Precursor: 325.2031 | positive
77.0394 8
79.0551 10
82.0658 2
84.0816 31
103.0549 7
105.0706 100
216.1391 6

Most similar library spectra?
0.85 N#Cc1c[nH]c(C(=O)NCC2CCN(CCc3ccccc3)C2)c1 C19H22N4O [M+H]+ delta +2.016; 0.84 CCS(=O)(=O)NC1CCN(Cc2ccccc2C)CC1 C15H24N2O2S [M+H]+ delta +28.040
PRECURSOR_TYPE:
[M+H]+
Candidate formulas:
C19H24N4O (+2.5 ppm), C18H29ClN2O (-3.1 ppm), C16H34ClO2P (-8.2 ppm); 24 CHNOPSFCl formulas within 10 ppm
State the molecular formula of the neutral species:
C19H24N4O
Ion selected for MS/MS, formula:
C19H25N4O+
For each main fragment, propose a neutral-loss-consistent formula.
105.0706 C8H9+; 84.0816 C5H10N+; 79.0551 C6H7+
The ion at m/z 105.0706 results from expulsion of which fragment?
C11H16N4O
Do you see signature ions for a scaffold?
77.0394 = phenyl
Annotated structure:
Cc1ccccc1CC(=O)N1CCCC1Cn1cc(C2CC2)nn1
MS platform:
Bruker timsTOF Pro 2
CE:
60 eV
CCS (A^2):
169.8
